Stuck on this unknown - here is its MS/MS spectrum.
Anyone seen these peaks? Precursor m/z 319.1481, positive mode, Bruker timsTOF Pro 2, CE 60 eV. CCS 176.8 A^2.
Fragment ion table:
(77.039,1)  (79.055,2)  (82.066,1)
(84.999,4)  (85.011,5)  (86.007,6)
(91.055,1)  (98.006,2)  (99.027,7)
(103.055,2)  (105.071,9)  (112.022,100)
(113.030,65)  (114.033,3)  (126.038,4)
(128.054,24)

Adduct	[M+H]+
Neutral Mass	318.1402
Formula	C17H22N2O2S
Smiles	Cc1ccc(CC(CO)NC(=O)c2scnc2C(C)C)cc1
